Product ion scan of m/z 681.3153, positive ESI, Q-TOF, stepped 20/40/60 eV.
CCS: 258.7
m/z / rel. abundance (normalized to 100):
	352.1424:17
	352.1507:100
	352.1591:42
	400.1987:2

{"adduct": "[2M+Na]+", "formula": "C19H23NO4"}
